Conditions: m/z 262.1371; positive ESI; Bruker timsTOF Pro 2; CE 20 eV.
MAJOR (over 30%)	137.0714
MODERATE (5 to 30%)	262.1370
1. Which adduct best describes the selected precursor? [M+H]+
2. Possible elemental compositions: C8H18F3N3O3 (-0.8 ppm), C12H21FNO2P (+1.6 ppm), C11H17F2N3O2 (+3.6 ppm), C16H20ClN (+5.3 ppm), C13H24ClNS (-7.6 ppm); 10 CHNOPSFCl formulas within 10 ppm
3. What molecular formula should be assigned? C11H17F2N3O2
4. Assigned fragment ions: 137.0714 C7H9N2O+
5. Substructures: alcohol; secondary amine; pyrazole
6. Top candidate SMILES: CC(O)(CNCc1cc2n(n1)CCCO2)C(F)F
7. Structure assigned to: 1,1-difluoro-2-methyl-3-[({5H,6H,7H-pyrazolo[3,2-b][1,3]oxazin-2-yl}methyl)amino]propan-2-ol
